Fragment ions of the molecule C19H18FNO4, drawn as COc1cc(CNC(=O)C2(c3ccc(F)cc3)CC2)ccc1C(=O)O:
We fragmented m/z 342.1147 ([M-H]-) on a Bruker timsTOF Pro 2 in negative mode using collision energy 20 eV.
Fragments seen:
134.0609 104
135.0618 162
148.0405 23
162.0560 104
298.1251 999
342.1141 32
